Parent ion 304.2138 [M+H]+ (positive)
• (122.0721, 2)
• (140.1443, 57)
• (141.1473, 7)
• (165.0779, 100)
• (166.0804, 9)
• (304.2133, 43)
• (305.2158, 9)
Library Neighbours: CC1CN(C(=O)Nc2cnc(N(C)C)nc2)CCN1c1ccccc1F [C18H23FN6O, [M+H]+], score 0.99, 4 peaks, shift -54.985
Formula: C16H25N5O
Fragments: 165.0779 C7H9N4O+, 140.1443 C9H18N+
Smiles: O=C(NCc1nnc2n1CCC2)N1CCC2CCCCC2C1
Name: N-({5H,6H,7H-pyrrolo[2,1-c][1,2,4]triazol-3-yl}methyl)-decahydroisoquinoline-2-carboxamide
Instrument: Bruker timsTOF Pro 2
Collision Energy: 20 eV
Ccs: 179.3
